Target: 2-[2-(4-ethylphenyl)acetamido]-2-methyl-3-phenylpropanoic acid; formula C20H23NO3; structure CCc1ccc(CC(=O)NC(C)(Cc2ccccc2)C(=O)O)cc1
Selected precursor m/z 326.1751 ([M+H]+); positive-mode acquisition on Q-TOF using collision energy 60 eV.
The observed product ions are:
Large (above 30% of base peak): 117.0703 [C9H9+], 91.0548 [C7H7+], 134.0968 [C9H12N+], 119.0858 [C9H11+], 115.0547 [C9H7+] | Medium (5-30%): 79.0548 [C6H7+], 104.0624 [C8H8+], 107.0496, 77.0391 [C6H5+], 103.0546 [C8H7+], 93.0701 [C7H9+] | Small (below 5%): 78.0465 [C6H6+]
Collision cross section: 175.1
